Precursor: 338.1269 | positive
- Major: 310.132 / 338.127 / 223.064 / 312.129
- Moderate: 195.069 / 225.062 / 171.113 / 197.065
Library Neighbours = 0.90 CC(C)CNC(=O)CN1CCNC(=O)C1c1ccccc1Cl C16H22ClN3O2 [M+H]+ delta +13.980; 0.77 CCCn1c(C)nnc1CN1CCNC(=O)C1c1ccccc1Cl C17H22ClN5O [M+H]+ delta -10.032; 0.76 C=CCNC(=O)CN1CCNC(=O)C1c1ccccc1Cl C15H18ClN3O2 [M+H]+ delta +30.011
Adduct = [M+H]+
Formula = C16H20ClN3O3
Smiles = O=C1NCCN(CC(=O)N2CCOCC2)C1c1ccccc1Cl
Instrument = Bruker timsTOF Pro 2
Collision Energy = 20 eV
Ccs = 175.1
